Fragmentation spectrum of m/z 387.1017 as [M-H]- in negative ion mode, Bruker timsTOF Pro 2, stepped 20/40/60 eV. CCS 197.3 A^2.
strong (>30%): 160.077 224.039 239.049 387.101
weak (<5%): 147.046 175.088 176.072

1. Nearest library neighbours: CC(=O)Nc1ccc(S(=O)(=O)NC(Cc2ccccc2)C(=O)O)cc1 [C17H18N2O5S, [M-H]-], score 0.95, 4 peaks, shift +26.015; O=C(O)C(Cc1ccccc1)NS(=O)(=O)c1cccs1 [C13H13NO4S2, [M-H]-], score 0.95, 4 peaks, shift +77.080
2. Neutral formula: C19H20N2O5S
3. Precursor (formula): C19H19N2O5S-
4. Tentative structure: O=C(O)C(Cc1ccccc1)NS(=O)(=O)c1ccc(N2CCCC2=O)cc1
